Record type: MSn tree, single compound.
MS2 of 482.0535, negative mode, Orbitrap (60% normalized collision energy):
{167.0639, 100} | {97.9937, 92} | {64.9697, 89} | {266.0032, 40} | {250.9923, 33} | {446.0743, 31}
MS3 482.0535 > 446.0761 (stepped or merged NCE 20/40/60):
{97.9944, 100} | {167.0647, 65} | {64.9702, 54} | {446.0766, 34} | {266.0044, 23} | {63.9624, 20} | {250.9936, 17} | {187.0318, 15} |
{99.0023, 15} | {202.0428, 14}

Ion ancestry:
C21H22Cl2N3O2S2- -(ClH)-> C21H21ClN3O2S2-
- Adduct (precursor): [M+Cl]-
- what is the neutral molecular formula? C21H22ClN3O2S2
- Report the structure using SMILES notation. O=S(=O)(NCC1CCCN(c2nccs2)C1)c1cccc(-c2ccc(Cl)cc2)c1
